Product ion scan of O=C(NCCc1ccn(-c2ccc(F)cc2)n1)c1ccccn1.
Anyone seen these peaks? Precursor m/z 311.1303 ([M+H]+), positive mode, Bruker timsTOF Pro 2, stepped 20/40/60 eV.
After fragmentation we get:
"idx","Peak m/z","Relative intensity","ion"
"1","78.035","12",""
"2","95.030","6","C6H4F+"
"3","109.046","13","C7H6F+"
"4","115.055","3",""
"5","122.041","6",""
"6","135.053","5",""
"7","136.057","5",""
"8","137.053","5",""
"9","148.057","5",""
"10","161.062","3",""
"11","162.072","6",""
"12","174.060","2","C10H7FN2+"
"13","189.083","100","C11H10FN2+"
"14","293.121","42","C17H14FN4+"
"15","311.131","80","C17H16FN4O+"
